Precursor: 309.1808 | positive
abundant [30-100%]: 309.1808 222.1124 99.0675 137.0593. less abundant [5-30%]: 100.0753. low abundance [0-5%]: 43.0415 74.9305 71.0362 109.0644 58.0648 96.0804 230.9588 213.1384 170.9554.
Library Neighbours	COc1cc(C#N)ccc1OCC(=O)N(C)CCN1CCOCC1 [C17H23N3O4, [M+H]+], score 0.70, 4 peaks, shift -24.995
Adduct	[M+H]+
Formula	C16H24N2O4
Groups	amide, methoxy, tertiary amine, benzene ring, morpholine
Smiles	COc1ccc(OCC(=O)NCCCN2CCOCC2)cc1
Instrument	Orbitrap ID-X
Collision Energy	merged NCE 15/20/30/60
